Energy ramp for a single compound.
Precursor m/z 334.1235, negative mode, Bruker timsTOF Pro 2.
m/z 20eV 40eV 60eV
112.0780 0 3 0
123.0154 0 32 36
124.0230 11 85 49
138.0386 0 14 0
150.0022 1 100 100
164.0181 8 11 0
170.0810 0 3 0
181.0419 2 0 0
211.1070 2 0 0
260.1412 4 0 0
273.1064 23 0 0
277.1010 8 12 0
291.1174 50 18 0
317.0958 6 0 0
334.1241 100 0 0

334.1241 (C16H20N3O3S-) rules the low-energy spectrum, and 150.0022 (C7H4NOS-) rules the high-energy one.
- Which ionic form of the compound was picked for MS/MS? [M-H]-
- Annotate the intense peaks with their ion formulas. 291.1174 C15H19N2O2S-, 277.1010 C14H17N2O2S-, 273.1064 C15H17N2OS-, 164.0181 C8H6NOS-, 150.0022 C7H4NOS-, 138.0386 C7H8NS-, 124.0230 C6H6NS-, 123.0154 C6H5NS-
- What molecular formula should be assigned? C16H21N3O3S
- Can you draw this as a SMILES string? NC(=O)CSc1ccccc1NC(=O)CN1CCCCCC1=O
